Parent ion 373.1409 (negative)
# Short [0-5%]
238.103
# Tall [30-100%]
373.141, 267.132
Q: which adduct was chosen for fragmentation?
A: [M-H]-
Q: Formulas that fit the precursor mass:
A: C17H22ClF3N4 (-0.9 ppm), C17H24F2N2O3S (+1.6 ppm), C18H23N4O3P (-7.0 ppm), C16H32Cl2O3S (+8.7 ppm); 104 CHNOPSFCl formulas within 10 ppm
Q: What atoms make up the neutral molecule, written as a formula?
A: C17H24F2N2O3S
Q: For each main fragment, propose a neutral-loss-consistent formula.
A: 267.132 C14H17F2N2O-
Q: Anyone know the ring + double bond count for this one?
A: 6
Q: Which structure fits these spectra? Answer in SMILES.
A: CCCS(=O)(=O)N1CCCC(C(=O)NC(C)c2ccc(F)c(F)c2)C1
Q: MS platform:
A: Bruker timsTOF Pro 2
Q: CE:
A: 20 eV
Q: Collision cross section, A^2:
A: 182.4
